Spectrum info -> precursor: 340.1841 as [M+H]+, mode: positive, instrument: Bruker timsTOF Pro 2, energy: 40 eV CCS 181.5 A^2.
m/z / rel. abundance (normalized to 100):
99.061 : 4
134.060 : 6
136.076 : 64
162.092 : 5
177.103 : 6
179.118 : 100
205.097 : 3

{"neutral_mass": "339.1758", "precursor_ion": "C17H24F2N3O2+", "fragments": "179.118 C10H15N2O+; 136.076 C8H10NO+; 134.060 C8H8NO+; 99.061 C6H8F+", "formula": "C17H23F2N3O2", "rdbe": "7", "groups": "phenol; aniline nitrogen; urea; benzene ring; piperazine", "smiles": "O=C(NC1CCCC(F)(F)C1)N1CCN(c2cccc(O)c2)CC1"}
